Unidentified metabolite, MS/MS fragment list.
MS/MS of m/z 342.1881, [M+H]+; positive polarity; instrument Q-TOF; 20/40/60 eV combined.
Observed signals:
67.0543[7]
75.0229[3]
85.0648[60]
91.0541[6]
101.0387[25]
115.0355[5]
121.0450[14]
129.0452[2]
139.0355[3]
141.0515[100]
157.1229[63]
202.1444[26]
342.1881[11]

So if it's [M+H]+, the molecule itself is 342.1881 - 1.0073 = 341.1808 Da.
Entry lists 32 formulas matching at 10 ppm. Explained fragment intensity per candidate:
C13H23N7O4 -1.0 ppm, 93%
C18H25F2NO3 +1.7 ppm, 99%
C10H24FN7O5 -4.3 ppm, 83%
C11H28N5O5P -5.8 ppm, 83%
C18H25F2NO3 accounts for the largest share of fragment intensity and is selected (+1.7 ppm, RDBE 6).
Breaking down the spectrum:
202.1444 C10H20NO3+, loss of C8H6F2
157.1229 C9H17O2+, loss of C9H9F2NO
141.0515 C8H7F2+, loss of C10H19NO3
121.0450 C8H6F+, loss of C10H20FNO3
101.0387 C8H5+, loss of C10H21F2NO3
85.0648 C5H9O+, loss of C13H17F2NO2
67.0543 C5H7+, loss of C13H19F2NO3
Cleaved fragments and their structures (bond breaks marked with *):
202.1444 *NC(=O)C(OCC1CCCO1)C(C)C
157.1229 *C(OCC1CCCO1)C(C)C
141.0515 *C(C)c1ccc(F)c(F)c1
85.0648 *CC1CCCO1
The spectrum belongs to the C18H25F2NO3 compound c1(C(C)NC(=O)C(OCC2CCCO2)C(C)C)ccc(F)c(F)c1.
